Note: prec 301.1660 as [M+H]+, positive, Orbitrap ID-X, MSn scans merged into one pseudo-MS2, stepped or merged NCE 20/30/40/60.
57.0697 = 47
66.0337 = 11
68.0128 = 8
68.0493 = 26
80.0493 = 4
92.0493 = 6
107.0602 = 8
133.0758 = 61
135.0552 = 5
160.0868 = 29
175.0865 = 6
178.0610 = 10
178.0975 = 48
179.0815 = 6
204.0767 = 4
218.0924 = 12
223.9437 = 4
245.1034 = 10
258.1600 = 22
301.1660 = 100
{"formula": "C16H20N4O2", "fragments": "245.1034 C12H13N4O2+, 178.0975 C9H12N3O+, 160.0868 C9H10N3+, 133.0758 C8H9N2+, 107.0602 C6H7N2+, 92.0493 C6H6N+, 68.0128 C3H2NO+, 57.0697 C4H9+", "diagnostic_ions": "57.0697 = butyl cation", "smiles": "Cc1cc(C(=O)Nc2cc(C(C)(C)C)no2)nc(C2CC2)n1"}
